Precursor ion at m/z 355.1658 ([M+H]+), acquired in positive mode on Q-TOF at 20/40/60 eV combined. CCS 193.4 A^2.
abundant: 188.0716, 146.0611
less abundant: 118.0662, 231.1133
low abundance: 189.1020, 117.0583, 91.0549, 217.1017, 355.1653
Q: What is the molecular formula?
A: C20H22N2O4
Q: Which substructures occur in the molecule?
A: amide; methoxy; benzene ring
Q: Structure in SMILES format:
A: COc1ccc(OCCNC(=O)c2ccc3c(c2)CCN3C(C)=O)cc1
